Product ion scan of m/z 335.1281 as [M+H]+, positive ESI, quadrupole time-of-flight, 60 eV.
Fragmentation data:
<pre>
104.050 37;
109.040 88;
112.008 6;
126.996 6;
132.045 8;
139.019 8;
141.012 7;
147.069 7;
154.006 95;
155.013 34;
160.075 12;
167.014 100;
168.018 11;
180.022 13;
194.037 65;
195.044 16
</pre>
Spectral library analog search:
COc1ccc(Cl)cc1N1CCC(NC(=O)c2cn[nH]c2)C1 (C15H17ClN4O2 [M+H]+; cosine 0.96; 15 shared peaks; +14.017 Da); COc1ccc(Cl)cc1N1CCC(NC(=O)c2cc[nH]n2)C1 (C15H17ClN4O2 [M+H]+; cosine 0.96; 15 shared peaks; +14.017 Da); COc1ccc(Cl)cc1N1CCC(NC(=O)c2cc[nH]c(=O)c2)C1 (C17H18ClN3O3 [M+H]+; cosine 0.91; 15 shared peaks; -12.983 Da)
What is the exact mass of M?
334.1197
Formula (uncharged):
C16H19ClN4O2
For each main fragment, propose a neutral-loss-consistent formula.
194.037 C10H9ClNO+, 180.022 C9H7ClNO+, 154.006 C7H5ClNO+, 109.040 C5H5N2O+, 104.050 C7H6N+
Enter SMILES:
COc1ccc(Cl)cc1N1CCC(NC(=O)c2cc(C)n[nH]2)C1
What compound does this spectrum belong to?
N-[1-(5-chloro-2-methoxyphenyl)pyrrolidin-3-yl]-3-methyl-1H-pyrazole-5-carboxamide
